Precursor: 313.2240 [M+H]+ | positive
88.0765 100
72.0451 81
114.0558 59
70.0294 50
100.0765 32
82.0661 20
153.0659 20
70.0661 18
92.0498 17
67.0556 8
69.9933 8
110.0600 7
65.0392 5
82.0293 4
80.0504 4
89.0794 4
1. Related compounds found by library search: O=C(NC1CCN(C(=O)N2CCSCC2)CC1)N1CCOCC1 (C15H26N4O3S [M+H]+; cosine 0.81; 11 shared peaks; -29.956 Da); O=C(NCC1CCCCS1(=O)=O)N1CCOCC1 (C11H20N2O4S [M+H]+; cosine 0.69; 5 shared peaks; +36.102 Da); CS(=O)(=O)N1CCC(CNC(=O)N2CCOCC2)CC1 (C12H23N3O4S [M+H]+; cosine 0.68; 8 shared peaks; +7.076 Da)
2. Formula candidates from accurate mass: C15H28N4O3 (+1.9 ppm), C10H29ClN8O (+4.6 ppm), C10H26F2N8O (-9.7 ppm); 10 CHNOPSFCl formulas within 10 ppm
3. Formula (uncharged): C15H28N4O3
4. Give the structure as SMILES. CCN(CC)C(=O)N1CCC(NC(=O)N2CCOCC2)CC1
5. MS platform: Bruker timsTOF Pro 2
6. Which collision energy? 60 eV
7. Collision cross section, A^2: 175.4
